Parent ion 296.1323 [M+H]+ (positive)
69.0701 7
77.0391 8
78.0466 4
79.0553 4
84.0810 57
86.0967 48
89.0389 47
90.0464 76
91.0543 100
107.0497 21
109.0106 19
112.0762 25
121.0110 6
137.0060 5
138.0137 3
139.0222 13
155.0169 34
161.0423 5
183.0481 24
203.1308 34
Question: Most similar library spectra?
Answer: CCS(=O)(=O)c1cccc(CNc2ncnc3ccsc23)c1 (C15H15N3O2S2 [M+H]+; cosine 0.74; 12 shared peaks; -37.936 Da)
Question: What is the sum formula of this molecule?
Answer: C15H21NO3S
Question: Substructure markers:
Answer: 91.0543 = benzyl/tropylium; 84.0810 = tetrahydropyridinium (piperidine type)
Question: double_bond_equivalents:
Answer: 6
Question: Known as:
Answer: 2-[3-(ethanesulfonyl)phenyl]-1-(piperidin-1-yl)ethan-1-one
Question: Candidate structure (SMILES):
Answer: CCS(=O)(=O)c1cccc(CC(=O)N2CCCCC2)c1
Question: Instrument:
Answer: Bruker timsTOF Pro 2
Question: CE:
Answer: 60 eV
Question: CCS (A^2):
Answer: 173.6
